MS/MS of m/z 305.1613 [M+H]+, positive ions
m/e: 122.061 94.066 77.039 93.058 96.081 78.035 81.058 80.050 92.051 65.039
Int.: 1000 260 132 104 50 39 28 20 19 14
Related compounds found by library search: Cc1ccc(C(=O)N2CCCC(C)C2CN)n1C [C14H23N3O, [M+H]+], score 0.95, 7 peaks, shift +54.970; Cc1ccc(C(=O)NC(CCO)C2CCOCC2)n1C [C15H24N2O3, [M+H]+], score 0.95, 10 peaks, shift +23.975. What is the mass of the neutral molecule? 304.1535. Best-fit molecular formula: C15H20N4O3. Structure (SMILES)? Cc1ccn(C)c1C(=O)NCc1nnc(C2CCCOC2)o1. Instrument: Bruker timsTOF Pro 2. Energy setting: 60 eV. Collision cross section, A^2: 176.5.
